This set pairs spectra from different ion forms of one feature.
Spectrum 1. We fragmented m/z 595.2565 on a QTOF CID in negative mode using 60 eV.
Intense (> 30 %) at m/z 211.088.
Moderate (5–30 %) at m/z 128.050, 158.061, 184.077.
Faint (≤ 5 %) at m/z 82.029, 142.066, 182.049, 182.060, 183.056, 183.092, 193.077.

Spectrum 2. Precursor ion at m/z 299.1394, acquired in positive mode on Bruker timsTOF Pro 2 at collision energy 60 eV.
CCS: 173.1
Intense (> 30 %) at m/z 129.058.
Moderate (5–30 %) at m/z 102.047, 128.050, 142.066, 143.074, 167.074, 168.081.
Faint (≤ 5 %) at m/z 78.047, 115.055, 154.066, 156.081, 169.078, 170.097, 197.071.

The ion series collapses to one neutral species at 298.1319 from 595.2565 as [2M-H]-; 298.1321 from 299.1394 as [M+H]+.
Question: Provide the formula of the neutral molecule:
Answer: C17H18N2O3
Question: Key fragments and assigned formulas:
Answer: from the [2M-H]- precursor, 211.088 C13H11N2O-, 183.056 C11H7N2O-, 158.061 C10H8NO-, 128.050 C9H6N-
Question: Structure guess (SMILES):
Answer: C(C(C)C(=O)O)N(C(=O)c1ccc2ncccc2c1)C1CC1
